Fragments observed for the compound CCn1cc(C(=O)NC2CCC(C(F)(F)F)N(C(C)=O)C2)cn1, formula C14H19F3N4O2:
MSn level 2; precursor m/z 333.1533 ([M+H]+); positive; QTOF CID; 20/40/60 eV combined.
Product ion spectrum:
95.0250; 46
123.0565; 100
152.0691; 4 C6H9F3N+
291.1435; 8 C12H18F3N4O+
333.1549; 13 C14H20F3N4O2+
Ion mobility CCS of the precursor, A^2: 172.4
